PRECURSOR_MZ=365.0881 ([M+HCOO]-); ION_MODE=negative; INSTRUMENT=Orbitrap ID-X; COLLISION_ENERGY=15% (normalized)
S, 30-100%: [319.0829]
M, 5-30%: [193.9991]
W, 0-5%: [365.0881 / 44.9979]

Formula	C14H16ClF3N2O
Neutral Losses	CH2O2 (formic acid from the adduct) to 319.0829
Smiles	O=C(Nc1ccc(Cl)c(C(F)(F)F)c1)NC1CCCCC1
